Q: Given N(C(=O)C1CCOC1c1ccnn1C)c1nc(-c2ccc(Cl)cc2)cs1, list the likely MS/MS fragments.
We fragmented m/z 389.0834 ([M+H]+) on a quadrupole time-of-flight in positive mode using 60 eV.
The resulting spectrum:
125.0161		178 = C5H5N2S+
133.0113		255
134.0192		999
168.9878		164
173.0178		94
175.0094		279
202.0204		197
236.9892		689 = C10H6ClN2OS+
CCS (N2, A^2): 192.8
